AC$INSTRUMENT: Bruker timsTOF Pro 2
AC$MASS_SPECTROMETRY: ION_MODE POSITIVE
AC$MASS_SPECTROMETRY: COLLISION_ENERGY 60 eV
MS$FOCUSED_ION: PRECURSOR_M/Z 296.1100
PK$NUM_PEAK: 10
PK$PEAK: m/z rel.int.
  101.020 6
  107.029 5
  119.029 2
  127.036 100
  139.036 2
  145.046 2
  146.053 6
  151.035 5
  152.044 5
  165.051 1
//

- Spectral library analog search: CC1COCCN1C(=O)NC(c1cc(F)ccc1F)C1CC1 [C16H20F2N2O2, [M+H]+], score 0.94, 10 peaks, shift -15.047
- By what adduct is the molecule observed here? [M+H]+
- What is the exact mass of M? 295.1020
- Neutral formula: C15H15F2NO3
- Fragment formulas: 152.044 C9H6F2+; 127.036 C7H5F2+; 107.029 C7H4F+
- Sum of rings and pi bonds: 8
- Give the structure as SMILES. O=C(O)C1CC1C(=O)NC(c1cc(F)ccc1F)C1CC1
- Name: 2-{[cyclopropyl(2,5-difluorophenyl)methyl]carbamoyl}cyclopropane-1-carboxylic acid
